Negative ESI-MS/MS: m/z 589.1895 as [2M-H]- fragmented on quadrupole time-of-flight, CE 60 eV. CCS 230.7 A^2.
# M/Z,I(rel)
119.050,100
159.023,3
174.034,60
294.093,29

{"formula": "C13H17N3O3S", "precursor_ion": "C26H33N6O6S2-", "smiles": "Cc1nc(S(=O)(=O)NC(C)c2cccc(O)c2)cn1C"}
